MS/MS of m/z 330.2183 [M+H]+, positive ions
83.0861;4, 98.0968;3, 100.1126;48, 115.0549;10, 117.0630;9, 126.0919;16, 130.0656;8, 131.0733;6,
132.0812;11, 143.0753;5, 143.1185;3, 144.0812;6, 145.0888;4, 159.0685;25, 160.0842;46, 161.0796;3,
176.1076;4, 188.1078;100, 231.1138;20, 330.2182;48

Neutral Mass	329.2103
Formula	C19H27N3O2
Fragments	231.1138 C13H15N2O2+; 188.1078 C12H14NO+; 159.0685 C10H9NO+; 132.0812 C9H10N+; 130.0656 C9H8N+; 126.0919 C7H12NO+; 115.0549 C9H7+; 100.1126 C6H14N+
Groups	urea; benzene ring; indole; pyrrolidine
Smiles	CCOc1cccc2[nH]cc(CCNC(=O)N3CCC(CC)C3)c12
Instrument	Bruker timsTOF Pro 2
Collision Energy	stepped 20/40/60 eV
Ccs	174.8
